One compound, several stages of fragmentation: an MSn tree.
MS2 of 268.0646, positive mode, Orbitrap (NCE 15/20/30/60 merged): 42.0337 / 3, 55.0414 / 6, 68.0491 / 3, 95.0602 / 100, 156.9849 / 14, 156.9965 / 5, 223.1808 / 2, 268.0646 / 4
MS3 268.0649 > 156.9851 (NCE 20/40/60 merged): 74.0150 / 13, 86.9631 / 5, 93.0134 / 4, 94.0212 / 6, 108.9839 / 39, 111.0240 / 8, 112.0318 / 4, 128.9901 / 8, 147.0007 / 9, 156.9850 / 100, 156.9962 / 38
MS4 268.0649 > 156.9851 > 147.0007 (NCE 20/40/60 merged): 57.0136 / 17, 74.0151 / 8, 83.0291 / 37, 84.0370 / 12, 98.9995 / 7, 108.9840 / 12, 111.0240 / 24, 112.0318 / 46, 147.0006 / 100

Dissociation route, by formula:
C12H12ClFN3O+ -(C5H9N3)-> C7H3ClFO+
Q: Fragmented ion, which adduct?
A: [M+H]+
Q: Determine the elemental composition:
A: C12H11ClFN3O
Q: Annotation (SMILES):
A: Cn1ccc(CNC(=O)c2ccc(F)cc2Cl)n1
